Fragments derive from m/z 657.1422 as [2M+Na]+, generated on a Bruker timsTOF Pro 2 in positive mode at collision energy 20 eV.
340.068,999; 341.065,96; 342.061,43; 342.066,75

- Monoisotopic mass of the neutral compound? 317.0769
- Formula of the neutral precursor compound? C14H15N5S2
- 2D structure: Cc1nnc2n1CCN(Cc1csc(-c3ccsc3)n1)C2
- What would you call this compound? 4-({3-methyl-5H,6H,7H,8H-[1,2,4]triazolo[4,3-a]pyrazin-7-yl}methyl)-2-(thiophen-3-yl)-1,3-thiazole
